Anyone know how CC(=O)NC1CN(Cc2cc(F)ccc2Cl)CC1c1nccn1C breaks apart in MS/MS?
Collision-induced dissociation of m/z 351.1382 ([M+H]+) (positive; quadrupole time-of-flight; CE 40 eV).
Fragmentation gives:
83.0609(4) C4H7N2+
109.0764(6) C6H9N2+
121.0767(100)
124.0878(3)
135.0923(10)
138.1035(3)
143.0064(31) C7H5ClF+
148.0873(4) C8H10N3+
150.1029(4) C8H12N3+
172.0331(7) C8H8ClFN+
180.1139(5) C9H14N3O+
192.1140(4) C10H14N3O+
210.0488(7) C11H10ClFN+
290.0863(3) C15H14ClFN3+
292.1017(5) C15H16ClFN3+
309.1278(3) C15H19ClFN4+
Ion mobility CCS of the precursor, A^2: 176.4
